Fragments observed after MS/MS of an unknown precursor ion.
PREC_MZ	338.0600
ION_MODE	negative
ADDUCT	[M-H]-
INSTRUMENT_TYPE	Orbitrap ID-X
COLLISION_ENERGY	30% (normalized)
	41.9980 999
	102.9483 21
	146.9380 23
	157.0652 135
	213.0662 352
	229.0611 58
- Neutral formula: C17H13N3O3S
- SMILES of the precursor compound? Cc1ccc2c(C)c(C(=O)Nc3nonc3-c3cccs3)oc2c1
